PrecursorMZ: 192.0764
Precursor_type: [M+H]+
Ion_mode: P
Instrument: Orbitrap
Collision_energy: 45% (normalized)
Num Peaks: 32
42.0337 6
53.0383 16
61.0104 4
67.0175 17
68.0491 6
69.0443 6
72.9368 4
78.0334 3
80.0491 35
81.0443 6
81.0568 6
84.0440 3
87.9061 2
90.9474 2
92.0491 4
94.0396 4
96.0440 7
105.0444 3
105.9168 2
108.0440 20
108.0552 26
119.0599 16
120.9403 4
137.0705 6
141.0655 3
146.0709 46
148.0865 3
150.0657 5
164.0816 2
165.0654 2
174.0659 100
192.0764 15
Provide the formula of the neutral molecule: C9H9N3O2. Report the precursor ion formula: C9H10N3O2+. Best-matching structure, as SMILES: Cc1nc2ccnn2c(C)c1C(=O)O. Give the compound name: 5,7-dimethylpyrazolo[1,5-a]pyrimidine-6-carboxylic acid.
